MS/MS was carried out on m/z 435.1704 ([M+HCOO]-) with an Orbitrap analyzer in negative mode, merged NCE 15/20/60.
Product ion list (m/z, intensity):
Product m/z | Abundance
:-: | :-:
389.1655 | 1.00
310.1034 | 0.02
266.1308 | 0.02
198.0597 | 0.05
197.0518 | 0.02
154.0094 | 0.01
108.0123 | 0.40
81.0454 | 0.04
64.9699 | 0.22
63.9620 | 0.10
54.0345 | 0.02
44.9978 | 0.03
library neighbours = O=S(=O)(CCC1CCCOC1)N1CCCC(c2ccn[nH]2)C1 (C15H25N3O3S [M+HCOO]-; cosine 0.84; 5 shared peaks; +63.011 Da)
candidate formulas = C19H26N4O3S (-0.9 ppm), C11H25ClF2N8O3 (+4.0 ppm), C10H25F2N8O4P (+4.5 ppm), C19H23FN4O4 (+4.8 ppm); 51 CHNOPSFCl formulas within 5 ppm
formula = C19H26N4O3S
fragments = 389.1655 C19H25N4O3S-, 108.0123 C2H6NO2S-, 64.9699 HO2S-
rdbe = 9
smiles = CCNS(=O)(=O)c1ccc(C)c(C(=O)N2CCCCC2c2ccnn2C)c1
